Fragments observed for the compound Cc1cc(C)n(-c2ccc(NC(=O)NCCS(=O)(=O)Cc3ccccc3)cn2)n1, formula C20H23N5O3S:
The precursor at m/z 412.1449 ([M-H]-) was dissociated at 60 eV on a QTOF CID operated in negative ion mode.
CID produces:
strong (>30%): 172.0754 187.0988 [C10H11N4-]
medium (5-30%): 146.0713 [C8H8N3-] 107.0482 132.0559 [C7H6N3-] 63.9626 [O2S-]
weak (<5%): 157.0522 144.0701
